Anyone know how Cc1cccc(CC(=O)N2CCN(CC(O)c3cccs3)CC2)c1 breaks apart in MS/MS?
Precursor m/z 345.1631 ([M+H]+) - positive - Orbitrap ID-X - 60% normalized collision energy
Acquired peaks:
strong (>30%): 149.059 105.070
medium (5-30%): 195.095 152.053 135.026 123.044 123.026 121.064 111.026 98.084 97.076
weak (<5%): 71.060
